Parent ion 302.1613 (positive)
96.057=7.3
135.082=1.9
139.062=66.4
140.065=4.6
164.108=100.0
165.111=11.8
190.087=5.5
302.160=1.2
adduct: [M+H]+
formula: C15H19N5O2
rdbe: 9
smiles: COc1cccc2c1CCN(C(=O)NCc1ncnn1C)C2
name: 5-methoxy-N-[(1-methyl-1H-1,2,4-triazol-5-yl)methyl]-1,2,3,4-tetrahydroisoquinoline-2-carboxamide
instrument: Bruker timsTOF Pro 2
collision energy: 20 eV
ccs: 175.2
